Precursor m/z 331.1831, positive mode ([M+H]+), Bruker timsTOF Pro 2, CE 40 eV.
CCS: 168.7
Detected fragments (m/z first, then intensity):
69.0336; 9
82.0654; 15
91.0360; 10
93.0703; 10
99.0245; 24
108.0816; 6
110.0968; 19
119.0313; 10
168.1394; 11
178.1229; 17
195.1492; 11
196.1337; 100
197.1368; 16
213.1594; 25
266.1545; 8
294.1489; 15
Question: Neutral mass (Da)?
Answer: 330.1755
Question: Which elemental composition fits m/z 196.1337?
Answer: C11H18NO2+
Question: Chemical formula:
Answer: C16H24F2N2O3
Question: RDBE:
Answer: 5
Question: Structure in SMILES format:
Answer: NC(=O)C1CCOC1CC1CCN(C(=O)C2CC(F)(F)C2)CC1
Question: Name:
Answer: (2R,3R)-2-{[1-(3,3-difluorocyclobutanecarbonyl)piperidin-4-yl]methyl}oxolane-3-carboxamide
